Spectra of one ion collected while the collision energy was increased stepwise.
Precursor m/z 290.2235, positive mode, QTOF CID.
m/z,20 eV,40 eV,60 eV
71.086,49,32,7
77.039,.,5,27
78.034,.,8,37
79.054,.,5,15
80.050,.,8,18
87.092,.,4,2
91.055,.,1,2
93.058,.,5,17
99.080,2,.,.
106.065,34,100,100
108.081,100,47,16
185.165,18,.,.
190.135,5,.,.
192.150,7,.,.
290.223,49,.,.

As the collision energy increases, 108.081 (C7H10N+) gives way to 106.065 (C7H8N+) as the dominant ion.
1. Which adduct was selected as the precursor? [M+H]+
2. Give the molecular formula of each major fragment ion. 185.165 C10H21N2O+; 108.081 C7H10N+; 106.065 C7H8N+; 93.058 C6H7N+; 80.050 C5H6N+; 79.054 C6H7+; 78.034 C5H4N+; 77.039 C6H5+
3. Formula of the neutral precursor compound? C17H27N3O
4. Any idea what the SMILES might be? CCC(C)(C)C(=O)N1CCN(C(C)c2cccnc2)CC1
